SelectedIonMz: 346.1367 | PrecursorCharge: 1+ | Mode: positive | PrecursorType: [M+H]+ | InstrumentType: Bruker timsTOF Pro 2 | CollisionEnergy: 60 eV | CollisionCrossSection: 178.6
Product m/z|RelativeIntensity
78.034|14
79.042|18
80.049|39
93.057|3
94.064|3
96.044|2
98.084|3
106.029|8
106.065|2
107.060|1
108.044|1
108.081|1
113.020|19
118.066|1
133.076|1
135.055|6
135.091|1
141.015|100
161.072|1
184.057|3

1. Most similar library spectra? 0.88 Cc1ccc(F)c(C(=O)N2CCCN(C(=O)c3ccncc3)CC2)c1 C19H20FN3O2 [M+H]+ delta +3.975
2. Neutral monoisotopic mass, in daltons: 345.1289
3. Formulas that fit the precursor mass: C18H17F2N3O2 (+1.6 ppm), C10H25Cl2N7S (+7.3 ppm), C10H18F3N5O5 (+9.9 ppm); 66 CHNOPSFCl formulas within 10 ppm
4. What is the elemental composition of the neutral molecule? C18H17F2N3O2
5. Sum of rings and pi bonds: 11
6. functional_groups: amide, benzene ring, pyridine, aryl fluoride
7. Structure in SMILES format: O=C(c1c(F)cccc1F)N1CCCN(C(=O)c2ccncc2)CC1
8. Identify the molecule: 1-(2,6-difluorobenzoyl)-4-(pyridine-4-carbonyl)-1,4-diazepane
